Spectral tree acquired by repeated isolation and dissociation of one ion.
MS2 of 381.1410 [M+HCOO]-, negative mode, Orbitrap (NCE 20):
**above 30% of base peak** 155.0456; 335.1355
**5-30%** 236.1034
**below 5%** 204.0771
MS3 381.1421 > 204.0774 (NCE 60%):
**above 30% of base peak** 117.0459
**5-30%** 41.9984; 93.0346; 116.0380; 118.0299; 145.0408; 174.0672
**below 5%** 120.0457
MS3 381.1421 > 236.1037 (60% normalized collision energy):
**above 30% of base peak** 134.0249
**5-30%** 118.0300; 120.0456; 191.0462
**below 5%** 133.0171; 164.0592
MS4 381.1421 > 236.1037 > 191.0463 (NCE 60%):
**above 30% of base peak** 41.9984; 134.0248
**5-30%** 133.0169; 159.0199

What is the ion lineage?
C16H21N4O7- -(C6H11NO5)-> C10H10N3O2-
C16H21N4O7- -(C5H7NO4)-> C11H14N3O3- -(C2H7N)-> C9H7N2O3-
{"formula": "C15H20N4O5", "smiles": "CNC(=O)c1ccc(OC)c(NC(=O)CNC(=O)CNC(C)=O)c1"}
